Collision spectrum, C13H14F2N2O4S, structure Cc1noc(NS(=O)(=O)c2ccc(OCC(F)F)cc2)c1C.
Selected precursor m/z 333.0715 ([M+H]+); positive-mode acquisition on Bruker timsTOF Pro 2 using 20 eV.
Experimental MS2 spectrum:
86.0600 / 18.6, 95.0601 / 4.7 (C5H7N2+), 96.0445 / 3.4 (C5H6NO+), 112.0636 / 10.0 (C5H8N2O+), 129.1024 / 4.5, 157.0466 / 4.1 (C8H7F2O+), 173.0418 / 4.6, 173.0681 / 2.6, 185.0518 / 5.8, 205.0132 / 4.5 (C8H7F2O2S+), 221.0086 / 32.7 (C8H7F2O3S+), 223.0235 / 2.0 (C8H9F2O3S+), 265.0745 / 3.5, 333.0716 / 100.0 (C13H15F2N2O4S+)
Collision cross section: 177.6
